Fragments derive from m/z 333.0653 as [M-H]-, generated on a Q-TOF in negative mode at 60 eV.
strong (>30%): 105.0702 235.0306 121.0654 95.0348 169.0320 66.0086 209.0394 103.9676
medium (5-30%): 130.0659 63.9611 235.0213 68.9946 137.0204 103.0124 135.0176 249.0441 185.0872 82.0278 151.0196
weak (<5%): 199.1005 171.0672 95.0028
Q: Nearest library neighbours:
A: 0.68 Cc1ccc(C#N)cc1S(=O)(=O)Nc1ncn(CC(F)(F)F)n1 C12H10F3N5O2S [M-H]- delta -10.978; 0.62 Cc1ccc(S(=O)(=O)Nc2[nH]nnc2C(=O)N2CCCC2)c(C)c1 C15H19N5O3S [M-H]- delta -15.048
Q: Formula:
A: C12H13F3N4O2S
Q: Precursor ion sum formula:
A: C12H12F3N4O2S-
Q: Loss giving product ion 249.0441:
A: C2H3F3
Q: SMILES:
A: c1c(C)ccc(C)c1S(=O)(=O)Nc1ncn(CC(F)(F)F)n1
